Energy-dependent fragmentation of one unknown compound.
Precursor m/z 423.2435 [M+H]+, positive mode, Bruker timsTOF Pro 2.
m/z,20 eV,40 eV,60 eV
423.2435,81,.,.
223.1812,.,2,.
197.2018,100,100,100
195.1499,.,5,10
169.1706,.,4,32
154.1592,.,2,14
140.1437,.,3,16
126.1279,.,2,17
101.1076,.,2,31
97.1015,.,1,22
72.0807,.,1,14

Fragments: 197.2018 C12H25N2+; 169.1706 C10H21N2+; 154.1592 C10H20N+; 140.1437 C9H18N+; 126.1279 C8H16N+; 101.1076 C5H13N2+; 97.1015 C7H13+; 72.0807 C4H10N+
Formula: C21H34N4O3S
Smiles: CC(NC(=O)N1CCCN(CC2CCCCC2)CC1)c1cccc(S(N)(=O)=O)c1
